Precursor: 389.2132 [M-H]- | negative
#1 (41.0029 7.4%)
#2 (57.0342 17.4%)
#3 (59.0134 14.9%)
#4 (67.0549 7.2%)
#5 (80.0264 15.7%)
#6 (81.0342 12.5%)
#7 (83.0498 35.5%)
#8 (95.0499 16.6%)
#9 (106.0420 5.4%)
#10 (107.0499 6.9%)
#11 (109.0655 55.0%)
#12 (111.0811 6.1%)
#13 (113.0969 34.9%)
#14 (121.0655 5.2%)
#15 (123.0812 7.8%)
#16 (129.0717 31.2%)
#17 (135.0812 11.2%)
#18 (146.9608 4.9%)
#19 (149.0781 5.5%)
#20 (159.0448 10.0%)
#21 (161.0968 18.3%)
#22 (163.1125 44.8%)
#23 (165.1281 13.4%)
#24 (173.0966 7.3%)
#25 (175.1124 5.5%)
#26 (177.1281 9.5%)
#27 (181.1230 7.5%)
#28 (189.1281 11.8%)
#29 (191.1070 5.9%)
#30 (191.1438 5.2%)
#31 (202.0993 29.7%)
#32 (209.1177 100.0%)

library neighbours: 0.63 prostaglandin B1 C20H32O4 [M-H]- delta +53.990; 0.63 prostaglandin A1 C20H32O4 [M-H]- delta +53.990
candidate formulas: C11H32ClFN10S (0.0 ppm), C21H33F3OS (+0.1 ppm), C19H30N6OS (+0.8 ppm), C14H25F3N10 (-2.8 ppm), C20H32F2O5 (-3.3 ppm); 28 CHNOPSFCl formulas within 5 ppm
formula: C20H32F2O5
class: Lipids and lipid-like molecules > Fatty Acyls > Eicosanoids
name: Lubiprostone
smiles: CCCCC(F)(F)C1(O)CCC2C(CC(=O)C2CCCCCCC(=O)O)O1
instrument: Orbitrap ID-X
collision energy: NCE 60%
